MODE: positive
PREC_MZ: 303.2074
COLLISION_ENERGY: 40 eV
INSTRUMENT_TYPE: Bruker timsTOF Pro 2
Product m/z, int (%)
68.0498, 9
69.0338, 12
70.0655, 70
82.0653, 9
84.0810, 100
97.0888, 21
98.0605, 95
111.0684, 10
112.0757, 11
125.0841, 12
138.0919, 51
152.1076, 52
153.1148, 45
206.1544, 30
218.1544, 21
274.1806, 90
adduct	[M+H]+
formula	C18H26N2O2
smiles	Cc1ccc(OC2CCN(C(=O)C3CCNC3)CC2)cc1C
